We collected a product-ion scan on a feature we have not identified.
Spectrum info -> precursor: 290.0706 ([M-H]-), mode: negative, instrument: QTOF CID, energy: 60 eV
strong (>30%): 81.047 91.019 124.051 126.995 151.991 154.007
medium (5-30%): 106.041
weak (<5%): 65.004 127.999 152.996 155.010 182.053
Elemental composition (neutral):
C14H14ClN3O2
Propose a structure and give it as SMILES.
Cc1[nH]cnc1C(=O)NC1CCOc2c(Cl)cccc21
